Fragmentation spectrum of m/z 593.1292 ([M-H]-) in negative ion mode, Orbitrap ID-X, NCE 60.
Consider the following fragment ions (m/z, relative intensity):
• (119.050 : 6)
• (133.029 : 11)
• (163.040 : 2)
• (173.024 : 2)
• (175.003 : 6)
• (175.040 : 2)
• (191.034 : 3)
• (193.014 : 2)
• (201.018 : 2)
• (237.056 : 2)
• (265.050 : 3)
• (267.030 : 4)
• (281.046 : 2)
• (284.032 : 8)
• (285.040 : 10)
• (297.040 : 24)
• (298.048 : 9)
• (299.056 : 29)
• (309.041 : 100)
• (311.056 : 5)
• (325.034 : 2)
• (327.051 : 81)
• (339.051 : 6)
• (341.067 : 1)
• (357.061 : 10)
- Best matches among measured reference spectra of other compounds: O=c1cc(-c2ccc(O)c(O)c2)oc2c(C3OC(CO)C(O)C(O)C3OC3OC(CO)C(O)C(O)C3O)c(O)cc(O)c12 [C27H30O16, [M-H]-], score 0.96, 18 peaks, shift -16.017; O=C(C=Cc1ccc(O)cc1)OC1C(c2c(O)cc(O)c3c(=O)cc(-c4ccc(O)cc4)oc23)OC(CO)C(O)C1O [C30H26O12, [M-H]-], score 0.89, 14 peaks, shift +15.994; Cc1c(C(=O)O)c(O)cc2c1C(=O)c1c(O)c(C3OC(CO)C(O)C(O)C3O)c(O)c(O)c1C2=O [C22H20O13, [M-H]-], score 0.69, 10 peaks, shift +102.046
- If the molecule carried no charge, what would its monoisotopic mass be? 594.1373
- Formula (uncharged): C30H26O13
- Can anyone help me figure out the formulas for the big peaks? 357.061 C18H13O8-; 327.051 C17H11O7-; 309.041 C17H9O6-; 299.056 C16H11O6-; 298.048 C16H10O6-; 297.040 C16H9O6-; 285.040 C15H9O6-; 133.029 C8H5O2-
- What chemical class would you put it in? Phenylpropanoids and polyketides > Flavonoids
- Can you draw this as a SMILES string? O=C(C=Cc1ccc(O)cc1)OC1C(c2c(O)cc(O)c3c(=O)cc(-c4ccc(O)c(O)c4)oc23)OC(CO)C(O)C1O
- Name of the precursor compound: Orientin-2''-O-p-trans-coumarate
- Exam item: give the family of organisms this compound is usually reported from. Fabaceae
